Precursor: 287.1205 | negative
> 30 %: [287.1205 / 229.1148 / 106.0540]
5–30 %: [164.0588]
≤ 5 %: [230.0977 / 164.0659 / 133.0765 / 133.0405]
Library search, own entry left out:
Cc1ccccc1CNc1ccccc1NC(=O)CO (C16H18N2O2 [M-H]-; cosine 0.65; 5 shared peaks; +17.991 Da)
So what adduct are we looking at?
[M-H]-
Candidate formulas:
C16H17FN2O2 (+1.3 ppm), C11H20F4N2S (-1.9 ppm), C14H22FO3P (-4.5 ppm), C8H22ClFN6S (-7.4 ppm); 27 CHNOPSFCl formulas within 10 ppm
Neutral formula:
C16H17FN2O2
Which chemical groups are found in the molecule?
amide, alcohol, aniline nitrogen, benzene ring, aryl fluoride
Output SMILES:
c1(NC(C)c2cccc(F)c2)cccc(NC(=O)CO)c1
Record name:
N-(3-{[1-(3-fluorophenyl)ethyl]amino}phenyl)-2-hydroxyacetamide
Instrument:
Bruker timsTOF Pro 2
Which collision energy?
stepped 20/40/60 eV
CCS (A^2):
173.5
